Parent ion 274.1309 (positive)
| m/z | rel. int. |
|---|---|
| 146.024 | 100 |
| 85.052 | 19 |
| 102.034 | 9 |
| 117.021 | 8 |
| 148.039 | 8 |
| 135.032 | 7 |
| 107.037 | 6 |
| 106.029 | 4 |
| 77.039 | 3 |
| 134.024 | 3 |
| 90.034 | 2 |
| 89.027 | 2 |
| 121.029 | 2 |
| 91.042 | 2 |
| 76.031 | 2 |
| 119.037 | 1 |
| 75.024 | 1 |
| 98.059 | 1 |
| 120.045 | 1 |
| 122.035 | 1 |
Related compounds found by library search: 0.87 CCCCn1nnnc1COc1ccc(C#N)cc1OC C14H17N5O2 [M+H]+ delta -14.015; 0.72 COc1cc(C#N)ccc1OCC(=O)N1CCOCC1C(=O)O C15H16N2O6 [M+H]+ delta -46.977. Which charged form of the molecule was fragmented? [M+H]+. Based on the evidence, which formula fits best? C13H15N5O2. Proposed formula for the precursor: C13H16N5O2+. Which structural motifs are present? methoxy, nitrile, benzene ring. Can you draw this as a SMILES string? CCCn1nnnc1COc1ccc(C#N)cc1OC. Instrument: Bruker timsTOF Pro 2. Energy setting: 60 eV.
